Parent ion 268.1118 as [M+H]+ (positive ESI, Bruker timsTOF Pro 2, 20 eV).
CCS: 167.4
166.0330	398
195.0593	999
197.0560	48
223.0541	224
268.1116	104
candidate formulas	C10H11F2N7 (+0.5 ppm), C20H13N (-1.0 ppm), C12H17N3O2S (+1.4 ppm); 20 CHNOPSFCl formulas within 10 ppm
formula	C12H17N3O2S
precursor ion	C12H18N3O2S+
fragments	223.0541 C10H11N2O2S+, 195.0593 C9H11N2OS+, 166.0330 C8H8NOS+
smiles	CCSc1ccc(C(=O)NCC(=O)N(C)C)cn1
